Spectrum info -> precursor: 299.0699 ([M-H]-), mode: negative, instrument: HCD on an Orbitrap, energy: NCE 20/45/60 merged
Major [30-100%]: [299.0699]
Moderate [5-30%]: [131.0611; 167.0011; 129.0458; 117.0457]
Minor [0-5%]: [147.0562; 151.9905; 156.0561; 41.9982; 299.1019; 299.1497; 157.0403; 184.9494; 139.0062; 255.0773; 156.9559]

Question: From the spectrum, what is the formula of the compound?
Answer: C15H13ClN4O
Question: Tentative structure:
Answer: O=C(Cc1c[nH]c2ncccc12)NCc1cc(Cl)ccn1
